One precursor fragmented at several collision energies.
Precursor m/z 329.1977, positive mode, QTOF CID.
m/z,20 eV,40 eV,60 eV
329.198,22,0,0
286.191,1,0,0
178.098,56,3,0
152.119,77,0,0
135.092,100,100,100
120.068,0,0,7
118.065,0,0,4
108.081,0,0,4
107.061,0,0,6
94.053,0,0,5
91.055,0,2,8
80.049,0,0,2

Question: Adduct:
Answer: [M+H]+
Question: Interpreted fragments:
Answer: 178.098 C9H12N3O+; 152.119 C8H14N3+; 135.092 C8H11N2+
Question: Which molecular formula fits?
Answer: C18H24N4O2
Question: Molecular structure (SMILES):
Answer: CCOc1ccccc1CNC(=O)NCc1cn2c(n1)CCCC2
